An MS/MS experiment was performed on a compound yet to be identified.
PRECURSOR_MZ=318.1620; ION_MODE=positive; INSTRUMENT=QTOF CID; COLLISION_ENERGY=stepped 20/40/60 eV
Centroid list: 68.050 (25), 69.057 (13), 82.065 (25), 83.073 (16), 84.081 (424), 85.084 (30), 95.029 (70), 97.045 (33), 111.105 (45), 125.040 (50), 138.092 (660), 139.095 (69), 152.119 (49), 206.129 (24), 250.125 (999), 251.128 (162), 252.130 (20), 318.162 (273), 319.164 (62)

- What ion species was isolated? [M+H]+
- Formula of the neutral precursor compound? C17H20FN3O2
- Inferred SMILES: O=C(CCOc1cccc(F)c1)N1CCCC1Cn1cccn1
